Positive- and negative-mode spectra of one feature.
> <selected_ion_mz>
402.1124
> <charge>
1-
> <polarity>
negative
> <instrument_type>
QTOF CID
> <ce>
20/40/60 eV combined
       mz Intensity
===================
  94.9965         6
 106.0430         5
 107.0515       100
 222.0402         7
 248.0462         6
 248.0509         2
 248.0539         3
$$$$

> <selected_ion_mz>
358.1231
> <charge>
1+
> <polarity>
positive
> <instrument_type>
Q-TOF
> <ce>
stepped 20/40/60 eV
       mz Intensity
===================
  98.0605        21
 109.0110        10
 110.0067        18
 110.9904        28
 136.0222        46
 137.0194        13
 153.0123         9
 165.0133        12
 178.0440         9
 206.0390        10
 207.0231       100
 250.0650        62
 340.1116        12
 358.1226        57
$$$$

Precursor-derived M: 357.1142 from 402.1124 as [M+HCOO]-; 357.1158 from 358.1231 as [M+H]+.
1. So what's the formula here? C18H19N3O3S
2. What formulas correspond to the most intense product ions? from the [M+HCOO]- precursor, 107.0515 C7H7O-
3. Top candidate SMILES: Cc1ccccc1OCCNC(=O)CCc1nnc(-c2ccsc2)o1
